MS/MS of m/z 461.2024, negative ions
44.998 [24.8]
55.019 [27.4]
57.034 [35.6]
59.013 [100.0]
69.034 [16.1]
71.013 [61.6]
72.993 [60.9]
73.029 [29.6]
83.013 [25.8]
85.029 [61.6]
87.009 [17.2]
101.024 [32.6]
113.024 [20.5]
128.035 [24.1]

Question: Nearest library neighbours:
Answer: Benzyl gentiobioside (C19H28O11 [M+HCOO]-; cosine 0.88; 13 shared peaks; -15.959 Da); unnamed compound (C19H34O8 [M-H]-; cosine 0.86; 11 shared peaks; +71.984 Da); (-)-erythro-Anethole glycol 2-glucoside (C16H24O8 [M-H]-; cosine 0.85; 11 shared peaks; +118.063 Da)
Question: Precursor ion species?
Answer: [M-H]-
Question: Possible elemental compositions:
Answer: C34H26N2 (+0.2 ppm), C21H34O11 (-0.9 ppm), C14H33F2N8O3PS (-1.1 ppm), C17H36ClFN4O5S (+3.8 ppm), C19H27FN10OS (+4.9 ppm); 98 CHNOPSFCl formulas within 5 ppm
Question: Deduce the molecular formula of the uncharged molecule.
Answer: C21H34O11
Question: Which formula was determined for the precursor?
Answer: C21H33O11-
Question: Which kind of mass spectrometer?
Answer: Orbitrap ID-X
Question: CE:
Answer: NCE 60
